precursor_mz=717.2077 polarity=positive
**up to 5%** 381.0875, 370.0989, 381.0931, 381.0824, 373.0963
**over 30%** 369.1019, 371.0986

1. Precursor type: [2M+H]+
2. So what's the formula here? C18H18N2O4S
3. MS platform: Bruker timsTOF Pro 2
4. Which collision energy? 20 eV
5. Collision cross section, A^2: 256.4
